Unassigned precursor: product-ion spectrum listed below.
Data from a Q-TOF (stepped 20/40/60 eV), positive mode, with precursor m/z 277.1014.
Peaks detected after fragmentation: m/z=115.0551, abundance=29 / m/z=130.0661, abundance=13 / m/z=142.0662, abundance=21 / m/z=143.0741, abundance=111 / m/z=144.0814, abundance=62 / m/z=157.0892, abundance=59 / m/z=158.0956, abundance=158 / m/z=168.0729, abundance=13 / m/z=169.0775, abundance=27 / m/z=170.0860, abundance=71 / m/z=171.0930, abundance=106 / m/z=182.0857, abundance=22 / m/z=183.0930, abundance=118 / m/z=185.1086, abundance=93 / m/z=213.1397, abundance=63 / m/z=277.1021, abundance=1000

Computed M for [M+H]+: 277.1014 - 1.0073 = 276.0941
36 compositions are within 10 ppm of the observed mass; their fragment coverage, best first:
C14H16N2O2S +3.2 ppm, 100%
C7H13FN8OS +8.8 ppm, 93%
C9H14F2N6S -10.0 ppm, 93%
C9H11F3N6O -1.9 ppm, 92%
m/z 213.1397 fits C14H16N2O2S (as C14H17N2+) and rules out C9H14F2N6S.
Result: C14H16N2O2S explains the most MS/MS signal at +3.2 ppm, RDBE 8.
What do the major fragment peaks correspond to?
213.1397 C14H17N2+, loss of sulfur dioxide (O2S)
185.1086 C12H13N2+, loss of C2H4O2S
183.0930 C12H11N2+, loss of C2H6O2S
171.0930 C11H11N2+, loss of C3H6O2S
144.0814 C10H10N+, loss of C4H7NO2S
143.0741 C10H9N+, loss of C4H8NO2S
Matched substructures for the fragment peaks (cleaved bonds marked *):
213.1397 *CCN(CC*)c1cc(C)nc2ccccc12
144.0814 *c1cc(C)nc2ccccc12
143.0741 *c1cc(C)nc2ccccc12
Confirmed: Cc1cc(N2CCS(=O)(=O)CC2)c2ccccc2n1 (C14H16N2O2S).
